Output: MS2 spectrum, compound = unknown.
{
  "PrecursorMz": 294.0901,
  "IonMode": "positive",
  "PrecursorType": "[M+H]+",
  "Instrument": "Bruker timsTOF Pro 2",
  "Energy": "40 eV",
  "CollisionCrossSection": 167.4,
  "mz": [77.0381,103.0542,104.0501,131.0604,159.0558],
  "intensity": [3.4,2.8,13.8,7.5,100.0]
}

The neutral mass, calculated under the [M+H]+ assumption, is 294.0901 - 1.0073 = 293.0828 Da.
Mass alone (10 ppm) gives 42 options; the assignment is C13H15N3O3S, error -2.0 ppm, RDBE 8.
Fragment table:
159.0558 C9H7N2O+, loss of C4H9NO2S
131.0604 C8H7N2+, loss of C5H9NO3S
77.0381 C6H5+, loss of C7H11N3O3S; phenyl
Fragment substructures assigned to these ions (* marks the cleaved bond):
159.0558 *C(=O)c1n[nH]c2ccc(C)cc12
131.0604 *c1n[nH]c2ccc(C)cc12
Compound: Cc1ccc2[nH]nc(C(=O)N3CCS(=O)(=O)CC3)c2c1; Formula: C13H15N3O3S
